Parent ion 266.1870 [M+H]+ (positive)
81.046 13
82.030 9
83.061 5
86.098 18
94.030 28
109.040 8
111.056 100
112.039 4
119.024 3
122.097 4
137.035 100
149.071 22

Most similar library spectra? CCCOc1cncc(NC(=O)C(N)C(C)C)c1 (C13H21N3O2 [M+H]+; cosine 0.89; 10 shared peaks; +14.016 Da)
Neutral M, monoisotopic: 265.1790
Which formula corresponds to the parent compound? C14H23N3O2
Deduce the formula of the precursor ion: C14H24N3O2+
Exercise: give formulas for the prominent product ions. 137.035 C6H5N2O2+, 111.056 C5H7N2O+, 94.030 C5H4NO+
Predicted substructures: amide, primary amine, pyridine
Structure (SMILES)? CCCOc1cncc(NC(=O)C(C)(N)CCC)c1
Which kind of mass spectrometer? Bruker timsTOF Pro 2
CE: 60 eV
CCS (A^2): 173.5
